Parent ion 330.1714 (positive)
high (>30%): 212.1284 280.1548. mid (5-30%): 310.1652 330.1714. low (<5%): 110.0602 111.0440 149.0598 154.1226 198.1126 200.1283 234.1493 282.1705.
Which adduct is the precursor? [M+H]+. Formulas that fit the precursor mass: C16H24FNO5 (+0.8 ppm), C17H28FNS2 (-1.8 ppm), C12H23N7O2S (+2.2 ppm), C19H23NO4 (+4.3 ppm); 18 CHNOPSFCl formulas within 5 ppm. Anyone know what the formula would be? C16H24FNO5. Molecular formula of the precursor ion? C16H25FNO5+. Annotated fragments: 310.1652 C16H24NO5+, 280.1548 C15H22NO4+, 212.1284 C11H18NO3+, 198.1126 C10H16NO3+, 149.0598 C9H9O2+. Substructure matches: carboxylic acid; amide; piperidine. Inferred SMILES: O=C(O)C1CCC(C2CCN(C(=O)C3(F)CCOCC3)CC2)O1. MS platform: Orbitrap ID-X. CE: NCE 30.
